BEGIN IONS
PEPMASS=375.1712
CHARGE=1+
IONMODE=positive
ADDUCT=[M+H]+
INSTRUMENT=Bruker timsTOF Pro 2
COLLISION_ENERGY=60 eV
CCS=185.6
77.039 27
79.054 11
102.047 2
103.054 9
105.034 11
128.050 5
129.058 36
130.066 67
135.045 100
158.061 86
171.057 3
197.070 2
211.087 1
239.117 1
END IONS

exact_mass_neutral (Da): 374.1630. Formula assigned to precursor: C23H23N2O3+. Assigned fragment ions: 158.061 C10H8NO+, 135.045 C8H7O2+, 130.066 C9H8N+, 129.058 C9H7N+, 105.034 C7H5O+, 103.054 C8H7+, 79.054 C6H7+, 77.039 C6H5+. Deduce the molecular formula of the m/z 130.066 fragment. C9H8N+. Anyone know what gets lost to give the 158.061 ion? C13H15NO2. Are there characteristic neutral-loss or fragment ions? 135.045 = methylenedioxybenzyl or methoxybenzoyl, 105.034 = benzoyl, 77.039 = phenyl. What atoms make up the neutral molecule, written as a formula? C23H22N2O3. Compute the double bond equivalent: 14. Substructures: amide; benzene ring; pyridine. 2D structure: O=C(c1cccc2ncccc12)N(Cc1ccc2c(c1)OCO2)C1CCCC1.
